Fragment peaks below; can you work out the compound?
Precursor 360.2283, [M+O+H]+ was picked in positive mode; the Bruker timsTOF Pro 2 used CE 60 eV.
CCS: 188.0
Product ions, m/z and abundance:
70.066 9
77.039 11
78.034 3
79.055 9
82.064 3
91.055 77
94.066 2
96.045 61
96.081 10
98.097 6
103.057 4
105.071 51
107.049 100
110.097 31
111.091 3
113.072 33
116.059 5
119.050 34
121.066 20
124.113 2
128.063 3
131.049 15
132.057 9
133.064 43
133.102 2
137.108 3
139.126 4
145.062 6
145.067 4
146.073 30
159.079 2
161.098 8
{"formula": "C20H29N3O2", "smiles": "O=C(NCc1ccccc1OC1CCC1)N1CCC(N2CCCC2)C1"}
